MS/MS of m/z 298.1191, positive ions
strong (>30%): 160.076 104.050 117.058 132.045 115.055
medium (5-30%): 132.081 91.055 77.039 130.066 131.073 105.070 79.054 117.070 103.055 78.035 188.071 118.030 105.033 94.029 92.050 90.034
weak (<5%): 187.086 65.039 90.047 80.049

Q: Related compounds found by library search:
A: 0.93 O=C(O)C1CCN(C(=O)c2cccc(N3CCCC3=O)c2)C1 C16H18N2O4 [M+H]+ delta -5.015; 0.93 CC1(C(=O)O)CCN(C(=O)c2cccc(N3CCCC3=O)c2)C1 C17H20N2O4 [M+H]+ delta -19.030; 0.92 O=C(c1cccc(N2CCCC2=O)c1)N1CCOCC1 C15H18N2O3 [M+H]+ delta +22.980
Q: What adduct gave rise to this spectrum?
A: [M+H-H2O]+
Q: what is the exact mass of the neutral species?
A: 315.1219
Q: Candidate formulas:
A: C16H23ClFNS (0.0 ppm), C16H17N3O4 (+1.5 ppm), C14H16F3N3O2 (+9.3 ppm); 43 CHNOPSFCl formulas within 10 ppm
Q: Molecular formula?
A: C16H17N3O4
Q: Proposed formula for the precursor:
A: C16H16N3O3+
Q: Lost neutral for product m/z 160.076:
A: C6H6N2O2
Q: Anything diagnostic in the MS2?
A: 77.039 = phenyl
Q: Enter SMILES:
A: c1coc(C(=O)NCCC(=O)Nc2cccc(C(=O)NC)c2)c1
Q: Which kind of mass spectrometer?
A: Bruker timsTOF Pro 2
Q: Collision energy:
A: 60 eV
Q: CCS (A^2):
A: 169.8
